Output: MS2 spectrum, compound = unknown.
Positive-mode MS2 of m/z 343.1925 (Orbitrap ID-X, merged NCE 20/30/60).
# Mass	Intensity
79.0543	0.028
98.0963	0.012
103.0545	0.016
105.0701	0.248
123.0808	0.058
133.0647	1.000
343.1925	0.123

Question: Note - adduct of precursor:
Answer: [M+H]+
Question: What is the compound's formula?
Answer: C19H23FN4O
Question: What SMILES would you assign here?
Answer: Cc1ccc(C(=O)NCC2CCN(c3ncc(F)cn3)CC2)c(C)c1
